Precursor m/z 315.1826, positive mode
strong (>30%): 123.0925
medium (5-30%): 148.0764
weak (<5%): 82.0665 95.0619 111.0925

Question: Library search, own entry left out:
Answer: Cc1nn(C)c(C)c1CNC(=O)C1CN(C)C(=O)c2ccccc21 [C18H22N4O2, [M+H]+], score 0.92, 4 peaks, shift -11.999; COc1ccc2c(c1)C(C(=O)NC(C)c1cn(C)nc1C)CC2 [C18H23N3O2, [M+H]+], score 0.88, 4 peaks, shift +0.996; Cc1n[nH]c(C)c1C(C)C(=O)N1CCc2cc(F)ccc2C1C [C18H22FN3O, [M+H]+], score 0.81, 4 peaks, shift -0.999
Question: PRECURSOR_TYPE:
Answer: [M+H]+
Question: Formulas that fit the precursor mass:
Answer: C11H28Cl2N6 (+0.2 ppm), C17H22N4O2 (+3.3 ppm), C12H28FN2O4P (-5.6 ppm), C14H28F2O3S (+8.3 ppm); 27 CHNOPSFCl formulas within 10 ppm
Question: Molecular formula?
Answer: C17H22N4O2
Question: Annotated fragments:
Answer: 148.0764 C9H10NO+; 123.0925 C7H11N2+; 95.0619 C5H7N2+
Question: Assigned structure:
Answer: c1ccc2c(c1)OCCNC2C(=O)NCc1cn(C)nc1CC
Question: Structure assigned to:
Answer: N-[(3-ethyl-1-methyl-1H-pyrazol-4-yl)methyl]-2,3,4,5-tetrahydro-1,4-benzoxazepine-5-carboxamide
Question: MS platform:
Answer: Bruker timsTOF Pro 2
Question: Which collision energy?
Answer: 40 eV
Question: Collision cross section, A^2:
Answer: 178.3
